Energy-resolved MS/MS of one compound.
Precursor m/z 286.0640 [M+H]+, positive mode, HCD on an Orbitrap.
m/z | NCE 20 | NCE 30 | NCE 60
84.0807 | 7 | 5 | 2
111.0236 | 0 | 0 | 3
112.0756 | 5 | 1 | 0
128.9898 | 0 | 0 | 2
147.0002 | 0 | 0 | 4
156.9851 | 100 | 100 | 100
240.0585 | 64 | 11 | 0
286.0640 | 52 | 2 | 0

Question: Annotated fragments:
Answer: 240.0585 C12H12ClFNO+, 156.9851 C7H3ClFO+
Question: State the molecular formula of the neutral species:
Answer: C13H13ClFNO3
Question: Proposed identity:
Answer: 1-(4-chloro-2-fluorobenzoyl)-3-methylpyrrolidine-3-carboxylic acid
Question: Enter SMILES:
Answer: CC1(C(=O)O)CCN(C(=O)c2ccc(Cl)cc2F)C1
